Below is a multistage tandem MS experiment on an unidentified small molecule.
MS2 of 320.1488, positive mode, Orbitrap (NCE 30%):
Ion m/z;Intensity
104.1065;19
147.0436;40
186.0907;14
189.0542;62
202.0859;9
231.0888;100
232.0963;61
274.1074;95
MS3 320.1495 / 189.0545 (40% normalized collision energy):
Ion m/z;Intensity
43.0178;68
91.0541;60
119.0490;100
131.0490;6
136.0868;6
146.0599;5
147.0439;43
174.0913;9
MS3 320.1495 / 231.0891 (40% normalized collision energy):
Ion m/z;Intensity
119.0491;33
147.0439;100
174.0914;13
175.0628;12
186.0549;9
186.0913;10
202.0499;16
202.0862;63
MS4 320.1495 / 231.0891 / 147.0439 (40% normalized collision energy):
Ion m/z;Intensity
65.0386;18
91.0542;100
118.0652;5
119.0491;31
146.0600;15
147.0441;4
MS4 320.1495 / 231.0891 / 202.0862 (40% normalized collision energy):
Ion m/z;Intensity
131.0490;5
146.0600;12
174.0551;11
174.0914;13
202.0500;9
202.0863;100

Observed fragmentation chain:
C17H22NO5+, minus C6H13NO2 gives C11H9O3+
C17H22NO5+, minus C4H9O2 gives C13H13NO3+, minus C4H6NO gives C9H7O2+
C17H22NO5+, minus C4H9O2 gives C13H13NO3+, minus CHO gives C12H12NO2+
Question: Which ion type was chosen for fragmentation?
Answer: [M+H]+
Question: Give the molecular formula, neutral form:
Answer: C17H21NO5
Question: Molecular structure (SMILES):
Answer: c1cc(C2C(C(C)=O)=C(O)C(=O)N2CCCOCC)ccc1O
